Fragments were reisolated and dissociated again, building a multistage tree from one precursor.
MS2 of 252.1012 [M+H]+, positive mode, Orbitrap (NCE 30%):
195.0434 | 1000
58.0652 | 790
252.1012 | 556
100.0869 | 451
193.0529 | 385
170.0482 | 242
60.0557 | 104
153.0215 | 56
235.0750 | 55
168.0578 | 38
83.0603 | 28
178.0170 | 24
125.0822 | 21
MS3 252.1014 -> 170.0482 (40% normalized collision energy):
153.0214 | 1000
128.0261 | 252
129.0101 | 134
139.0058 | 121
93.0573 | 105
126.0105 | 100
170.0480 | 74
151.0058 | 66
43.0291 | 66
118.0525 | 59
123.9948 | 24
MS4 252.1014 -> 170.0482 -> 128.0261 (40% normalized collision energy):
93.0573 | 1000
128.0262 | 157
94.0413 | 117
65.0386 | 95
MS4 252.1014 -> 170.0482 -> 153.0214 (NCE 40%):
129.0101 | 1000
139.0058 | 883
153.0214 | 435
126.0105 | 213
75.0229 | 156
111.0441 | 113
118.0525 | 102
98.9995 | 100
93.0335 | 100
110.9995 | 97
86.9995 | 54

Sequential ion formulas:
C11H15ClN5+ -(C4H6N2)-> C7H9ClN3+ -(CH2N2)-> C6H7ClN+
C11H15ClN5+ -(C4H6N2)-> C7H9ClN3+ -(H3N)-> C7H6ClN2+
Give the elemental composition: C11H14ClN5
Class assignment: Organoheterocyclic compounds > Triazines > Aminotriazines
Structure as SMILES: C1(C)(C)N=C(N)N=C(N)N1c1ccc(Cl)cc1
Q: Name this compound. Cycloguanil
